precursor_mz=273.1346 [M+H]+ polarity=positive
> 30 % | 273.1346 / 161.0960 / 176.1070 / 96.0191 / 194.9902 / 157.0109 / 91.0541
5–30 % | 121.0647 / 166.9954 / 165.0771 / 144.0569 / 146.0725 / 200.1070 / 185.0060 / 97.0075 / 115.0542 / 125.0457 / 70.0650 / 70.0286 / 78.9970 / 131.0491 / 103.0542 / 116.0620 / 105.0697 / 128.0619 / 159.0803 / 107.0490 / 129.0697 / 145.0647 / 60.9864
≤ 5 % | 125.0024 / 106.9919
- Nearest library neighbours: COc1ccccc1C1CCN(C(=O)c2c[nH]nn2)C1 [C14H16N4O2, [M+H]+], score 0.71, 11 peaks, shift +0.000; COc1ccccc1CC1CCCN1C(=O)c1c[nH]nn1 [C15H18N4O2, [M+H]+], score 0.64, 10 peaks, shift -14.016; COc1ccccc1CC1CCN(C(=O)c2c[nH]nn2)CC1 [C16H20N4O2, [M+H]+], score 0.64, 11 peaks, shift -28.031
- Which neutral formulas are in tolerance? C14H16N4O2 (0.0 ppm), C11H20ClF3N2 (+2.3 ppm), C13H20O6 (+4.9 ppm); 11 CHNOPSFCl formulas within 5 ppm
- So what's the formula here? C14H16N4O2
- What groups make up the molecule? amide; methoxy; benzene ring; pyrrolidine
- Best-matching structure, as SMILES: COc1ccc(C2CCN(C(=O)c3cn[nH]n3)C2)cc1
- Which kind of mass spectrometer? Orbitrap ID-X, MSn scans merged into one pseudo-MS2
- Collision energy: NCE 15/20/40/60 merged
